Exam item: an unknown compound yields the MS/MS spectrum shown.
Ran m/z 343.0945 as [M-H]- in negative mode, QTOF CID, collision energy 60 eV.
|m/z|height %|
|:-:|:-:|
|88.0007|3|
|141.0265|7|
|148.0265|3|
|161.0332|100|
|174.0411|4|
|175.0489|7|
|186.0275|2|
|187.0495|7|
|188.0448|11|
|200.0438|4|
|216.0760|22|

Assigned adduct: [M-H]-. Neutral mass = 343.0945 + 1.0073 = 344.1018 Da.
Mass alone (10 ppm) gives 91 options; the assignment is C15H16ClF3N4, error +0.6 ppm, RDBE 8.
Fragment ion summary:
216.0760 C9H9F3N3-, loss of C6H6ClN
188.0448 C7H5F3N3-, loss of C8H10ClN
187.0495 C8H6F3N2-, loss of C7H9ClN2
175.0489 C7H6F3N2-, loss of C8H9ClN2
174.0411 C7H5F3N2-, loss of C8H10ClN2
161.0332 C6H4F3N2-, loss of C9H11ClN2
141.0265 C6H3F2N2-, loss of C9H12ClFN2
Proposed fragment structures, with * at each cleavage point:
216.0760 *N1CCC(c2ncc(C(F)(F)F)[nH]2)CC1
The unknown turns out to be 3-chloro-5-({4-[5-(trifluoromethyl)-1H-imidazol-2-yl]piperidin-1-yl}methyl)pyridine; its formula is C15H16ClF3N4 and its SMILES is FC(F)(F)c1cnc(C2CCN(Cc3cncc(Cl)c3)CC2)[nH]1.
